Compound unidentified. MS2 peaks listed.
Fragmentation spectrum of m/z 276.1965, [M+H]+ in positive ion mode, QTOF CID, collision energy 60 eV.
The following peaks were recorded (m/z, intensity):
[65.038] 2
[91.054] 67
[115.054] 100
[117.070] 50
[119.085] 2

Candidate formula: C17H25NO2
Candidate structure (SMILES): OCCC1CCCC1NCc1cccc2c1CCOC2
Compound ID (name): 2-(2-{[(3,4-dihydro-1H-2-benzopyran-5-yl)methyl]amino}cyclopentyl)ethan-1-ol
